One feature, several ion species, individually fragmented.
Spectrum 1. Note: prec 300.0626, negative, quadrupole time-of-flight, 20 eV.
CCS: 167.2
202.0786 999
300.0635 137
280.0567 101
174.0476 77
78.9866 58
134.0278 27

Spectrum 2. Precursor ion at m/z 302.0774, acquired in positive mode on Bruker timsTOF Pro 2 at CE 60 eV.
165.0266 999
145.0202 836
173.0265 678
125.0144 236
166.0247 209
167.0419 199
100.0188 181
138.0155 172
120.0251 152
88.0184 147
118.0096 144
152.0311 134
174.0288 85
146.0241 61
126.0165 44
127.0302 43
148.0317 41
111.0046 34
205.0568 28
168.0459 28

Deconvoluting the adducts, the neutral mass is 301.0699 from 300.0626 as [M-H]-, 301.0701 from 302.0774 as [M+H]+.
Formula: C12H13F2N3O2S
Fragments: from the [M-H]- precursor, 280.0567 C12H11FN3O2S-; 202.0786 C11H9FN3-; 174.0476 C9H5FN3-; 78.9866 CH3O2S-
Smiles: c1(F)cc(C#N)cc(F)c1N1CCC(NS(C)(=O)=O)C1
Name: N-[1-(4-cyano-2,6-difluorophenyl)pyrrolidin-3-yl]methanesulfonamide
